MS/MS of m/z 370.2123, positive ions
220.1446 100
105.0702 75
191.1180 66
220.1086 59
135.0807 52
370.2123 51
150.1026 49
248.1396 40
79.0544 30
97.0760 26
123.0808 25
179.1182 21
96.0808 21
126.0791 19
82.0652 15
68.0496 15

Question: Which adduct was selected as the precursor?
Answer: [M+H]+
Question: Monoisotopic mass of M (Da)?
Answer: 369.2052
Question: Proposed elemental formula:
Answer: C21H27N3O3
Question: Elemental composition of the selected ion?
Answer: C21H28N3O3+
Question: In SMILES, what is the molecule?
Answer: c1(C)ccc(C)cc1OCC(=O)N1CCC2CCC21c1nnc(C(C)C)o1
Question: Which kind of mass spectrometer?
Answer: Orbitrap ID-X
Question: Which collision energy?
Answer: merged NCE 20/30/60
